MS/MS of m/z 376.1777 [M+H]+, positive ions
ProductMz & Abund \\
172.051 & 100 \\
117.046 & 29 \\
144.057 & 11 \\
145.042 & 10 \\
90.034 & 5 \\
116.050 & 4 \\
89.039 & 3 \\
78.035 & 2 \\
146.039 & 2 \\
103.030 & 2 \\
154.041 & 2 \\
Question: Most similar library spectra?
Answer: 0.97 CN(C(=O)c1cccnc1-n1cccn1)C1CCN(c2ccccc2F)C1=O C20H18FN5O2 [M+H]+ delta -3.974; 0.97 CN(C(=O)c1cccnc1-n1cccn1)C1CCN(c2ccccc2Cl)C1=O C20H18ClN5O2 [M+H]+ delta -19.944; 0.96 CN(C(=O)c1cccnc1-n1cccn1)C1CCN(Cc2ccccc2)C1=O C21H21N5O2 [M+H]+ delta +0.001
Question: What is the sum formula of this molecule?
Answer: C21H21N5O2
Question: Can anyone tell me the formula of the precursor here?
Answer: C21H22N5O2+
Question: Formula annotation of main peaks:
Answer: 172.051 C9H6N3O+; 145.042 C8H5N2O+; 144.057 C8H6N3+; 117.046 C7H5N2+; 116.050 C8H6N+; 90.034 C6H4N+
Question: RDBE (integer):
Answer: 14
Question: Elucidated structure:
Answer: CN(C(=O)c1cccnc1-n1cccn1)C1CCCN(c2ccccc2)C1=O
Question: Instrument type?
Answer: Bruker timsTOF Pro 2
Question: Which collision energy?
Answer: 60 eV
Question: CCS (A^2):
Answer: 183.5
